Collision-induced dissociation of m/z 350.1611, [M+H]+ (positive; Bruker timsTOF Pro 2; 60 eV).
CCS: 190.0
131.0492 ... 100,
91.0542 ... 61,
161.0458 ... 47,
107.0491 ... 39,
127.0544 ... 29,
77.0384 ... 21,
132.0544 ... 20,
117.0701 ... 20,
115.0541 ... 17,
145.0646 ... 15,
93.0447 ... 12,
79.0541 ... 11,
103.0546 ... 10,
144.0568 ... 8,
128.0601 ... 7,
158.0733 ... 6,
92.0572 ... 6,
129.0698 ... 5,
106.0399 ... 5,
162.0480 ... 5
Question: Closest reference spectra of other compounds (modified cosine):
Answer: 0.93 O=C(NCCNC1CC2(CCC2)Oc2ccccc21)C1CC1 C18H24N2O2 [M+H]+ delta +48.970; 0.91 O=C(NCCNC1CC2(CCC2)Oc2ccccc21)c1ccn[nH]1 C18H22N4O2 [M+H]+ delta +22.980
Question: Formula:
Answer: C19H19N5O2
Question: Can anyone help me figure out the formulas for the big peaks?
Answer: 161.0458 C7H5N4O+, 131.0492 C9H7O+, 91.0542 C7H7+
Question: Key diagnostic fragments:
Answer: 91.0542 = benzyl/tropylium; 77.0384 = phenyl
Question: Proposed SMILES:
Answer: Cc1ccnc2nc(C(=O)NC3CC4(CCC4)Oc4ccccc43)nn12
